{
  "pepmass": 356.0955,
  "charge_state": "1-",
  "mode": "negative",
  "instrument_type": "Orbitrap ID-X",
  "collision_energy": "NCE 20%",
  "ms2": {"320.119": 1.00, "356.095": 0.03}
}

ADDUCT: [M+Cl]-
CANDIDATE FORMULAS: C15H25Cl2NO2 (-0.4 ppm), C14H19N5O2S (+0.5 ppm), C12H21FN3O4P (+2.3 ppm), C11H20FN5O3S (-3.1 ppm), C8H22Cl2FN7O (+4.4 ppm); 23 CHNOPSFCl formulas within 5 ppm
FORMULA: C14H19N5O2S
PRECURSOR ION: C14H19ClN5O2S-
FRAGMENTS: 320.119 C14H18N5O2S-
GROUPS: sulfonamide; pyridine; piperidine; pyrimidine
SMILES: CS(=O)(=O)N1CCC(CNc2ncnc3cnccc23)CC1
